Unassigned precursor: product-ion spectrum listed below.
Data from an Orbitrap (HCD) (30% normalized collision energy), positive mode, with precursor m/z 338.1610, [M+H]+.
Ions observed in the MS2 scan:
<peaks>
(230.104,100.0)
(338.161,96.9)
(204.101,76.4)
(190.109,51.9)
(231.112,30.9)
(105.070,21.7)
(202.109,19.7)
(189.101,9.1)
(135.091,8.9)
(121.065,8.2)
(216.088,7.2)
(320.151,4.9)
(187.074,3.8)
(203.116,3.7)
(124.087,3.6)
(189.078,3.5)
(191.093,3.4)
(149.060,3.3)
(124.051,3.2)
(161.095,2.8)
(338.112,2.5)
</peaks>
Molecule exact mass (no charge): 337.1539
Write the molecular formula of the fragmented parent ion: C18H20N5O2+
Neutral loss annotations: H2O (water) to 320.151
Elemental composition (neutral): C18H19N5O2
Compute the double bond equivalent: 12
Write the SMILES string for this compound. Cc1cc(C)n(-c2cc(NC(=O)COc3ccccc3C)ncn2)n1
